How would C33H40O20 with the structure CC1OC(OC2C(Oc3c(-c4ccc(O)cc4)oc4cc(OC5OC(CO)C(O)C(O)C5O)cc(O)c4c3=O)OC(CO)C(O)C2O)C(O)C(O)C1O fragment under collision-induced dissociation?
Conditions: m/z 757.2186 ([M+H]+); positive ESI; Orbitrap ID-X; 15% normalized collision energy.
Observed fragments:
>30%	449.1082 287.0555
5-30%	611.1615 129.0542 85.0280
<5%	147.0648
